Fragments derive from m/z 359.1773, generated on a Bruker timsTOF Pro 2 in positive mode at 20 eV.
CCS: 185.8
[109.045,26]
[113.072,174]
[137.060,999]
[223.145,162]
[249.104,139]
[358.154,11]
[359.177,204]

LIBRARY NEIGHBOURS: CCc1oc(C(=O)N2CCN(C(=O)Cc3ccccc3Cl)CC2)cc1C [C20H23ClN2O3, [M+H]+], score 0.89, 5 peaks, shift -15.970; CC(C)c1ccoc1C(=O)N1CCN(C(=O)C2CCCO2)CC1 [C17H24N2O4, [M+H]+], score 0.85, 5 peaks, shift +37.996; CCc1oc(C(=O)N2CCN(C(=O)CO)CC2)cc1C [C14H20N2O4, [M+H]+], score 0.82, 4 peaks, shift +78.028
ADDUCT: [M+H]+
CANDIDATE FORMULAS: C20H23FN2O3 (+2.1 ppm), C12H28ClFN6OS (-4.9 ppm), C14H24FN6O2P (+5.0 ppm), C15H23F5N2O2 (+5.7 ppm), C15H32ClO5P (+6.8 ppm); 66 CHNOPSFCl formulas within 10 ppm
FORMULA: C20H23FN2O3
FRAGMENTS: 249.104 C13H14FN2O2+, 223.145 C12H19N2O2+, 113.072 C5H9N2O+
DIAGNOSTIC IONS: 109.045 = fluorobenzyl
SMILES: CCc1cc(C)c(C(=O)N2CCN(C(=O)Cc3ccccc3F)CC2)o1
